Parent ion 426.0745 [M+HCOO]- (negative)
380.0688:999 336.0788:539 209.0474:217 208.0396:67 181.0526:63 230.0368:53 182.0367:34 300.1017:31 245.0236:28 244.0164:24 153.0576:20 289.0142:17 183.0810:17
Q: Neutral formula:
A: C21H16ClNO4
Q: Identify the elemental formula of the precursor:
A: C22H17ClNO6-
Q: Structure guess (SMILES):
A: O=C(Nc1ccc(Cl)c(C(=O)O)c1)c1ccc(OCc2ccccc2)cc1
Q: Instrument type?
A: Orbitrap ID-X
Q: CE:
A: NCE 15/20/60 merged
